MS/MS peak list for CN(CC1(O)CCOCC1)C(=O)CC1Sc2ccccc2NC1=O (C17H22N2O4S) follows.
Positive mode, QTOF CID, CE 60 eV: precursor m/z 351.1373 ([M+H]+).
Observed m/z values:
188.016 [7] "C10H6NOS+" | 164.017 [46] "C8H6NOS+"
150.038 [9] "C8H8NS+" | 136.022 [100] "C7H6NS+"
133.010 [2] "C8H5S+" | 84.082 [2] "C5H10N+"
CCS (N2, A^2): 181.0
